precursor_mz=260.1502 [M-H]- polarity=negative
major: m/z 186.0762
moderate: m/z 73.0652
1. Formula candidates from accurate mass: C12H23NO5 (-0.6 ppm), C8H19F4N5 (-0.7 ppm), C13H27NS2 (-3.9 ppm), C13H24FNOS (+4.6 ppm)
2. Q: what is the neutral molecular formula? C12H23NO5
3. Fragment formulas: 73.0652 C4H9O-
4. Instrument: Orbitrap ID-X
5. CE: NCE 20%
